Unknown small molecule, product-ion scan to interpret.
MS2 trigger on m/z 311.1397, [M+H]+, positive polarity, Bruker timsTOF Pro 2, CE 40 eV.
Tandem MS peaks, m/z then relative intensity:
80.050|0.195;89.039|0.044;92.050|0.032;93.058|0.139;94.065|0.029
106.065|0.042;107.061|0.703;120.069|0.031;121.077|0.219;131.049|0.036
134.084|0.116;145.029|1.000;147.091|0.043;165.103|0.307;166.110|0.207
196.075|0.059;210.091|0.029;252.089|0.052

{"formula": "C18H18N2O3", "smiles": "O=C(c1coc2ccccc12)N(CCCO)Cc1ccncc1", "name": "N-(3-hydroxypropyl)-N-[(pyridin-4-yl)methyl]-1-benzofuran-3-carboxamide"}
